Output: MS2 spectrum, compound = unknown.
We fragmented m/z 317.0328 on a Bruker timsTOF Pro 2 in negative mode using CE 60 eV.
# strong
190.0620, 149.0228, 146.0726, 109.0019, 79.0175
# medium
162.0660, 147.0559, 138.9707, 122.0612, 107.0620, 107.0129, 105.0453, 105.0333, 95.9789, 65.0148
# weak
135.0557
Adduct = [M-H]-
Formula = C11H9F3N4O2S
Name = 2-(cyclopropylmethyl)-N-[5-(trifluoromethyl)-1,3,4-thiadiazol-2-yl]-1,3-oxazole-4-carboxamide
Smiles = O=C(Nc1nnc(C(F)(F)F)s1)c1coc(CC2CC2)n1
